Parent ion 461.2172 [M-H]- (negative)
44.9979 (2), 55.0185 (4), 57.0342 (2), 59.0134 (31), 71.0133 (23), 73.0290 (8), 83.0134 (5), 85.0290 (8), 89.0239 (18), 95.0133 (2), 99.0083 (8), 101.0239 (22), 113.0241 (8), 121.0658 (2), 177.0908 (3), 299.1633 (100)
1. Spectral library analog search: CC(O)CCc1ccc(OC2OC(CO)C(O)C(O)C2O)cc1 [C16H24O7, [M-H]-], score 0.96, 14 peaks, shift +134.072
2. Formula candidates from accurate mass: C16H33F3N6O4S (+1.9 ppm), C25H34O8 (-1.9 ppm), C19H30ClF3N8 (+2.3 ppm), C13H32ClFN10O5 (+3.3 ppm); 88 CHNOPSFCl formulas within 5 ppm
3. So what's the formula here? C25H34O8
4. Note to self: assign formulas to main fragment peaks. 299.1633 C19H23O3-, 101.0239 C4H5O3-, 89.0239 C3H5O3-, 71.0133 C3H3O2-, 59.0134 C2H3O2-
5. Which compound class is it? Diarylheptanoids / Linear diarylheptanoids
6. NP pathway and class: Shikimates and Phenylpropanoids / Diarylheptanoids
7. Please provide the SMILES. OCC1OC(OC(CCCCc2ccc(O)cc2)CCc2ccc(O)cc2)C(O)C(O)C1O
8. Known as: (2r,3r,4s,5s,6r)-2-[1,7-bis(4-hydroxyphenyl)heptan-3-yloxy]-6-(hydroxymethyl)oxane-3,4,5-triol
9. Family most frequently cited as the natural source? Betulaceae
10. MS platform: Orbitrap ID-X
11. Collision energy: NCE 45
